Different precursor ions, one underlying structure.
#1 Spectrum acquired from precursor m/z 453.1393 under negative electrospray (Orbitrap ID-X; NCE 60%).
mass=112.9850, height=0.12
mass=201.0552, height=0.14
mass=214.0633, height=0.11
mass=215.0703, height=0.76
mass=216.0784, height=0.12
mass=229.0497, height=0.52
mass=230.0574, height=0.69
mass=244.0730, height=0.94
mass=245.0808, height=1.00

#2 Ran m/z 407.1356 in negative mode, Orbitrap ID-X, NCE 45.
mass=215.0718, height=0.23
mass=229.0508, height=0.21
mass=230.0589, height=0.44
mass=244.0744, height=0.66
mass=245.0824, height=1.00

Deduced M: 408.1411 from 453.1393 as [M+HCOO]-; 408.1429 from 407.1356 as [M-H]-.
Q: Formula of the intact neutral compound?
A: C20H24O9
Q: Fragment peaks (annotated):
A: from the [M-H]- precursor, 245.0824 C14H13O4-, 244.0744 C14H12O4-, 230.0589 C13H10O4-, 229.0508 C13H9O4-, 215.0718 C13H11O3-
Q: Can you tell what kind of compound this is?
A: Organic oxygen compounds > Organooxygen compounds
Q: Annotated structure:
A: COc1cc(OC2OC(CO)C(O)C(O)C2O)cc2cc(C)c(C(C)=O)c(O)c12
Q: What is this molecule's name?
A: Tinnevellin glucoside
Q: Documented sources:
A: Senna alexandrina
